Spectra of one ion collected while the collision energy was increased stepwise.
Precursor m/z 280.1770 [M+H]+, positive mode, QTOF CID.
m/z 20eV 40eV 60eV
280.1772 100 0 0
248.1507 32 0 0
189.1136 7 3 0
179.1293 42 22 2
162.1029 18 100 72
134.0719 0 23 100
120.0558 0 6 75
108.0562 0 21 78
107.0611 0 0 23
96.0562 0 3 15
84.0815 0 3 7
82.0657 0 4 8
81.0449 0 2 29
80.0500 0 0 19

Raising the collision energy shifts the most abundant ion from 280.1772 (C13H22N5O2+) to 134.0719 (C7H8N3+).
Which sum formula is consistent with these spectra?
C13H21N5O2
So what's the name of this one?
2-amino-3-methoxy-N-[1-(pyridazin-3-yl)piperidin-3-yl]propanamide
Assigned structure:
COCC(N)C(=O)NC1CCCN(c2cccnn2)C1
